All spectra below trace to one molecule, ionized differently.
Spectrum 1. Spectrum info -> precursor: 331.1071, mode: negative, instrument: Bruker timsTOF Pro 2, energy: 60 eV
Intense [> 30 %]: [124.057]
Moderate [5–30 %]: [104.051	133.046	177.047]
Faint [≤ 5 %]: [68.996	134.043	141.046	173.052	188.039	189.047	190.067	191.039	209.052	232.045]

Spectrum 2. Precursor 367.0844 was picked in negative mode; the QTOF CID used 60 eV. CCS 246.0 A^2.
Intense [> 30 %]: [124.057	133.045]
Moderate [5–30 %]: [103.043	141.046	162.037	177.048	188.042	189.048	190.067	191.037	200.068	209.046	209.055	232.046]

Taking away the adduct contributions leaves 332.1144 from 331.1071 as [M-H]-; 332.1150 from 367.0844 as [M+Cl]-.
{"formula": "C15H16F4N2O2", "fragments": "from the [M+Cl]- precursor, 200.068 C10H9F3N-, 190.067 C11H9FNO-, 124.057 C7H7FN-, 103.043 C7H5N-", "smiles": "Cc1c(F)cc(C(=O)NCC(F)(F)F)cc1NC(=O)C1CC1C"}
